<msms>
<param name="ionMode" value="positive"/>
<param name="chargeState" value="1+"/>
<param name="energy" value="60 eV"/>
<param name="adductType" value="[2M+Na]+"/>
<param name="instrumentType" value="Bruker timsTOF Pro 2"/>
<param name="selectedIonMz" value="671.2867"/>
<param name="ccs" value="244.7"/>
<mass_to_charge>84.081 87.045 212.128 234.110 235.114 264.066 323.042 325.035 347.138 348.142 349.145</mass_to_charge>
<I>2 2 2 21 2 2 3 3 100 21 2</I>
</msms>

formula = C16H21FN2O4
rdbe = 7
smiles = O=C(CC1OCCCO1)N1CCCC(Oc2ncccc2F)C1
